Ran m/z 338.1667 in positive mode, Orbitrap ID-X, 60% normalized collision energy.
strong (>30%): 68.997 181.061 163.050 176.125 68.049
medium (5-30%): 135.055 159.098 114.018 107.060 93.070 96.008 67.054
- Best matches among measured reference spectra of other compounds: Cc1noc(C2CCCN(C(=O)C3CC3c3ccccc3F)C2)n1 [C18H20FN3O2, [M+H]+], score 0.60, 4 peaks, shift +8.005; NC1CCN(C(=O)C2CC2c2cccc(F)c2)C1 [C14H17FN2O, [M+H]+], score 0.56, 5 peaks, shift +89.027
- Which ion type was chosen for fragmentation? [M+H]+
- Formula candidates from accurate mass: C14H28ClN3O2S (+1.0 ppm), C20H20FN3O (+1.1 ppm), C17H21F2N3O2 (-2.3 ppm), C23H19N3 (+4.5 ppm), C15H20F5N3 (+5.0 ppm); 20 CHNOPSFCl formulas within 5 ppm
- Which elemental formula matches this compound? C17H21F2N3O2
- Main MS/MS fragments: 176.125 C9H16F2N+, 163.050 C8H7N2O2+, 159.098 C9H13F2+, 135.055 C7H7N2O+, 107.060 C6H7N2+, 93.070 C7H9+, 68.049 C4H6N+, 67.054 C5H7+
- Sum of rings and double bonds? 8
- Functional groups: amide, piperidine, pyrrolidine, pyrimidine
- Annotation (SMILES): O=C(c1cnc(C2CC2)[nH]c1=O)N1C2CCC1CC(CC(F)F)C2
